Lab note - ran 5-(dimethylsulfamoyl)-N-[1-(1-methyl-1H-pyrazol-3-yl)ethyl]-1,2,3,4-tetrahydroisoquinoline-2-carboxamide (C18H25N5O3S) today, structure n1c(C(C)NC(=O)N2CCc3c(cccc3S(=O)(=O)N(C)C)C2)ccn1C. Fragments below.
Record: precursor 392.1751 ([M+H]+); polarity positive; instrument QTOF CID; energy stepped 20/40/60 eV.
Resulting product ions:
109.0765|999
117.0688|43
241.1011|135
267.0807|40
284.1070|41
392.1758|24
